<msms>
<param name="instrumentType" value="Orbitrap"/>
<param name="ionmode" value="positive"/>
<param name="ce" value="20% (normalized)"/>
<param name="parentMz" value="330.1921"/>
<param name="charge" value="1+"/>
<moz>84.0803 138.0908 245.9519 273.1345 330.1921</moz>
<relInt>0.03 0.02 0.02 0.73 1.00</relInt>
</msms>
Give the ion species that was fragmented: [M+H]+. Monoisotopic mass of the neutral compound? 329.1852. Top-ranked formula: C17H23N5O2. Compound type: Diazinanes / Piperazines. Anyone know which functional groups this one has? tertiary amine, pyridine, piperazine, pyrimidine. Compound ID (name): 2-(4-methylpiperazin-1-yl)-6-(tetrahydrofuran-2-ylmethyl)pyrido[4,3-d]pyrimidin-5(6H)-one. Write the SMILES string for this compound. CN1CCN(c2ncc3c(=O)n(CC4CCCO4)ccc3n2)CC1.
